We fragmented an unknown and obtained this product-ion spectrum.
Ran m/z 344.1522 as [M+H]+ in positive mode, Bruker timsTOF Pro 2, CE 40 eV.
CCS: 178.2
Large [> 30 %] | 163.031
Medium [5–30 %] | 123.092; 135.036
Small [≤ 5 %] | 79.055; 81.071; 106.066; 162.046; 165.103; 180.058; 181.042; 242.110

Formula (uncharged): C17H18FN5O2
Putative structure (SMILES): Cc1nc(C2(NC(=O)c3cc(F)cc4[nH]cnc34)CCCCC2)no1
